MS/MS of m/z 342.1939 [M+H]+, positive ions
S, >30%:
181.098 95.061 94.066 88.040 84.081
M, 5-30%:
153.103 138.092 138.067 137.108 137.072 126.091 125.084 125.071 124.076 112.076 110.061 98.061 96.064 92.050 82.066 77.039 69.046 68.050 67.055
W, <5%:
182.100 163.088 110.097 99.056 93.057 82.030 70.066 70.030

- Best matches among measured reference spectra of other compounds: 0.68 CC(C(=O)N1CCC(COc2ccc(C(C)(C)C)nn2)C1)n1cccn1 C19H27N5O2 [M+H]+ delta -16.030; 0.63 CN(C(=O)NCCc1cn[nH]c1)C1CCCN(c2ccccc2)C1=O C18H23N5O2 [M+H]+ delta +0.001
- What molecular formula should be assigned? C18H23N5O2
- Precursor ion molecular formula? C18H24N5O2+
- Diagnostic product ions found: 84.081 = tetrahydropyridinium (piperidine type)
- Calculate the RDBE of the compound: 10
- Structure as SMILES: O=C(NCCn1cccn1)C1CCCN(C(=O)Nc2ccccc2)C1
- Assigned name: N1-phenyl-N3-[2-(1H-pyrazol-1-yl)ethyl]piperidine-1,3-dicarboxamide
- MS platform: Bruker timsTOF Pro 2
- Which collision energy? 60 eV
